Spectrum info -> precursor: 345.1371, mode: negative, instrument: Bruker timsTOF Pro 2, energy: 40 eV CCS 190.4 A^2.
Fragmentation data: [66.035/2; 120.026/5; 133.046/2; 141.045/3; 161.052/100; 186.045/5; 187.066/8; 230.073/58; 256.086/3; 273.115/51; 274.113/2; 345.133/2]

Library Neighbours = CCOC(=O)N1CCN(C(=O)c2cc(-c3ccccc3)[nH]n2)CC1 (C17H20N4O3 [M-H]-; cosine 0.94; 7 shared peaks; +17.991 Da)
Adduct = [M-H]-
Neutral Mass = 346.1441
Formula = C17H19FN4O3
Precursor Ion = C17H18FN4O3-
Fragments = 230.073 C12H9FN3O-; 161.052 C9H6FN2-
Name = ethyl 4-[5-(4-fluorophenyl)-1H-pyrazole-3-carbonyl]piperazine-1-carboxylate
Smiles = CCOC(=O)N1CCN(C(=O)c2cc(-c3ccc(F)cc3)[nH]n2)CC1
